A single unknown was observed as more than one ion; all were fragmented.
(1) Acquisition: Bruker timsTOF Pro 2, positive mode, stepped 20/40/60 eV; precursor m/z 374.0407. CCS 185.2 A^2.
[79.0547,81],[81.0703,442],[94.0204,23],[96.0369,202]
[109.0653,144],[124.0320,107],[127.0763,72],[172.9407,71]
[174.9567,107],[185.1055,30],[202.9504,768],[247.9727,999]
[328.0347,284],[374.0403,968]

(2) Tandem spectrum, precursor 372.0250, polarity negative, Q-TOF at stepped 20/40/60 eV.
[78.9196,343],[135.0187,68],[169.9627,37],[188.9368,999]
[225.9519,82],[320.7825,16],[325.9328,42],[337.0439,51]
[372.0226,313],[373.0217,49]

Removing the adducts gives 373.0334 from 374.0407 as [M+H]+, 373.0323 from 372.0250 as [M-H]-.
Question: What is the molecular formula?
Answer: C15H17BrFNO4
Question: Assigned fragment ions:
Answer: from the [M+H]+ precursor, 328.0347 C14H16BrFNO2+; 247.9727 C8H8BrFNO2+; 202.9504 C7H5BrFO+; 96.0369 C6H5F+; 81.0703 C6H9+
Question: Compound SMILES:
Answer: O=C(COc1ccc(Br)cc1F)NC1CCC(C(=O)O)CC1
